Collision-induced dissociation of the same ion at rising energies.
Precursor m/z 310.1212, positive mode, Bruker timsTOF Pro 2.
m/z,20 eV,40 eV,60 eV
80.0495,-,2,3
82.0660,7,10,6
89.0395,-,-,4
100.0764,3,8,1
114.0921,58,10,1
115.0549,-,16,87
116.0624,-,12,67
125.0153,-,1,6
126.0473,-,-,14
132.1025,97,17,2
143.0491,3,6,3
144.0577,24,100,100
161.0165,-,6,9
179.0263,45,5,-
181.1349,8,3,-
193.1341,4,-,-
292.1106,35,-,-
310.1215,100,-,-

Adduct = [M+H]+
Formula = C16H20ClNO3
Smiles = COC1CC(CO)N(C(=O)C2CC2c2cccc(Cl)c2)C1
